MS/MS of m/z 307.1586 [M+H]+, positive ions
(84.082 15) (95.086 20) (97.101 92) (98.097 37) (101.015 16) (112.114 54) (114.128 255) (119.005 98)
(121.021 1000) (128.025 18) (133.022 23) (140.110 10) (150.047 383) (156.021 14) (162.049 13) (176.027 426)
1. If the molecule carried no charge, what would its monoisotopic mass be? 306.1503
2. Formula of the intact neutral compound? C12H20F2N4O3
3. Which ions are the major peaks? 176.027 C5H4F2N3O2+, 150.047 C4H6F2N3O+, 121.021 C3H3F2N2O+
4. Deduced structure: FC(F)c1noc(CNC(=O)NCC(O)C(CC)CC)n1
5. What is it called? 1-{[3-(difluoromethyl)-1,2,4-oxadiazol-5-yl]methyl}-3-(3-ethyl-2-hydroxypentyl)urea
6. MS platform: Bruker timsTOF Pro 2
7. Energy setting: 40 eV
